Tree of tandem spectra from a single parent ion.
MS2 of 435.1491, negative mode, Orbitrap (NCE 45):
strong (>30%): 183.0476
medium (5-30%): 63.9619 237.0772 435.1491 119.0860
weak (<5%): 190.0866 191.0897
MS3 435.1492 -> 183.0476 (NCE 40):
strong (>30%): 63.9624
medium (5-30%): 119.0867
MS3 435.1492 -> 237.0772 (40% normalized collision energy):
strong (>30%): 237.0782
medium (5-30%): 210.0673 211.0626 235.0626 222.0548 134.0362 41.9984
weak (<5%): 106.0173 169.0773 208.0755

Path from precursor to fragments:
C23H23N4O3S- -(C14H12N4O)-> C9H11O2S-
C23H23N4O3S- -(C10H14O2S)-> C13H9N4O-
Q: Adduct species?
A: [M-H]-
Q: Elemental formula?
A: C23H24N4O3S
Q: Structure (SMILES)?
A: COc1ccc2nc(-c3ccc(C)c(NS(=O)(=O)c4cc(C)c(C)cc4C)c3)cn2n1
